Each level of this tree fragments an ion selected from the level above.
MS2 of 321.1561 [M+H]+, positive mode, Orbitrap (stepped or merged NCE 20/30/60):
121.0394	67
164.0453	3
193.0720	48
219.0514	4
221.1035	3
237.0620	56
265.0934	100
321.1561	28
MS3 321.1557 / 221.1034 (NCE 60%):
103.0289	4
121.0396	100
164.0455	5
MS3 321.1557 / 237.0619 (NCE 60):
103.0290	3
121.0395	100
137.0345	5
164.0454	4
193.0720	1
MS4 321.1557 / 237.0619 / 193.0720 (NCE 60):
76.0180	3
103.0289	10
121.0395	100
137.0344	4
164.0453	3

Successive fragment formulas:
C15H21N4O4+, minus C5H8O2 gives C10H13N4O2+
C15H21N4O4+, minus C6H12 gives C9H9N4O4+, minus CO2 gives C8H9N4O2+
Q: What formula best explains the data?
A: C15H20N4O4
Q: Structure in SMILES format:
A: CCOc1ccc(-c2noc(CNC(=O)OC(C)(C)C)n2)cn1
